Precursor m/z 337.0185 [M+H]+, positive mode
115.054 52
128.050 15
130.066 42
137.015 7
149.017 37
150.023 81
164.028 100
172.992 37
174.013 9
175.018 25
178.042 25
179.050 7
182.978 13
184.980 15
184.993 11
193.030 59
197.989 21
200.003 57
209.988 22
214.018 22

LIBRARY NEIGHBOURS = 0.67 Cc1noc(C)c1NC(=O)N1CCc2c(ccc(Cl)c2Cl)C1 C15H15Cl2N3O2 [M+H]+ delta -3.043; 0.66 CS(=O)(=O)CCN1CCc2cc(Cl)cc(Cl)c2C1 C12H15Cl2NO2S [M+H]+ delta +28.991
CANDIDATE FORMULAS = C14H7F2N2O4P (+0.2 ppm), C12H14Cl2N2O3S (+3.0 ppm), C13H12ClF2O4P (-5.2 ppm); 121 CHNOPSFCl formulas within 10 ppm
FORMULA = C12H14Cl2N2O3S
FRAGMENTS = 200.003 C9H8Cl2N+; 164.028 C9H7ClN+; 150.023 C4H8NO3S+; 130.066 C9H8N+; 115.054 C9H7+
SMILES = O=S(=O)(CC(=O)N1CCc2cc(Cl)cc(Cl)c2C1)NC
INSTRUMENT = Bruker timsTOF Pro 2
COLLISION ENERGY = 60 eV
CCS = 172.9
